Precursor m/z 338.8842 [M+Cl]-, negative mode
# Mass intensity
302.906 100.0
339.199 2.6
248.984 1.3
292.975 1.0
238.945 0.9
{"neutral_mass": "303.9146", "candidate_formulas": "C6H6Cl2N2O4S2 (+0.6 ppm), C8HCl2F3O5 (-1.7 ppm), C9H5Cl2F3S2 (-4.6 ppm), C10H3ClFO4PS (-4.7 ppm); 14 CHNOPSFCl formulas within 5 ppm", "formula": "C6H6Cl2N2O4S2", "class": "Benzene and substituted derivatives / Benzenesulfonamides", "smiles": "NS(=O)(=O)c1cc(Cl)c(Cl)c(S(N)(=O)=O)c1", "name": "dichlorphenamide", "instrument": "Orbitrap ID-X", "collision_energy": "20% (normalized)"}
